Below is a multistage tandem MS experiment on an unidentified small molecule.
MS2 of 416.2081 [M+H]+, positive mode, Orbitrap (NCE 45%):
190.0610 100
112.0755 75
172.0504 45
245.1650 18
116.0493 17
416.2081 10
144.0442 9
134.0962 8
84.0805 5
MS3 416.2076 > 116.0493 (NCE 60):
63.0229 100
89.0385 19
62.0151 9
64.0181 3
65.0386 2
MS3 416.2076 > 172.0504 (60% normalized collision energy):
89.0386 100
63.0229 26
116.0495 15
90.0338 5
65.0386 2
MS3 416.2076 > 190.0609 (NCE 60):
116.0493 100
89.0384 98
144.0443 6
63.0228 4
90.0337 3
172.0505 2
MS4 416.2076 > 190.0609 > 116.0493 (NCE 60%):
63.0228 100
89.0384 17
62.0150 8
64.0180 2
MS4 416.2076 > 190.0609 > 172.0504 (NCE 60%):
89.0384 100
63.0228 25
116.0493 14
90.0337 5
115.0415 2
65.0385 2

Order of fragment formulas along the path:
C24H26N5O2+ -(C16H20N4O2)-> C8H6N+
C24H26N5O2+ -(C15H20N2O)-> C9H6N3O+
{"formula": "C24H25N5O2", "name": "2-METHYL-1-{1-[5-(PYRIDIN-4-YL)-1H-PYRAZOLE-3-CARBONYL]PIPERIDINE-4-CARBONYL}-2,3-DIHYDRO-1H-INDOLE", "smiles": "CC1Cc2ccccc2N1C(=O)C1CCN(C(=O)c2cc(-c3ccncc3)n[nH]2)CC1"}
